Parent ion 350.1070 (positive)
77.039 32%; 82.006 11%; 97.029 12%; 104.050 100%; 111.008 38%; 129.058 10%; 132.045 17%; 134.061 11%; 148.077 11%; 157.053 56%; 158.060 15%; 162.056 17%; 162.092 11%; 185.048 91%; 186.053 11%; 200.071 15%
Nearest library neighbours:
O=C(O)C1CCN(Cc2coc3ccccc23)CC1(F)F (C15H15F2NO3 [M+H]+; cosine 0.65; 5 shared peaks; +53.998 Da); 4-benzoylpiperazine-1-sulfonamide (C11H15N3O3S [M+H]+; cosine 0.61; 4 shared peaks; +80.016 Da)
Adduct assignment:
[M+H]+
Possible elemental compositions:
C19H21Cl2NO (-0.8 ppm), C16H17FN3O3P (+1.6 ppm), C17H19NO5S (+3.8 ppm), C11H24FNO6S2 (-9.1 ppm); 83 CHNOPSFCl formulas within 10 ppm
Suggest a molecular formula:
C17H19NO5S
Peak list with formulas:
200.071 C12H10NO2+, 162.056 C9H8NO2+, 132.045 C8H6NO+, 104.050 C7H6N+, 77.039 C6H5+
Substructure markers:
77.039 = phenyl
Substructure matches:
amide, sulfone, methoxy, benzene ring, furan
Give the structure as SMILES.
COc1cccc2c1CCCCN2C(=O)c1ccc(S(C)(=O)=O)o1
Title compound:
1-(5-methanesulfonylfuran-2-carbonyl)-6-methoxy-2,3,4,5-tetrahydro-1H-1-benzazepine
MS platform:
Bruker timsTOF Pro 2
Which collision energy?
60 eV
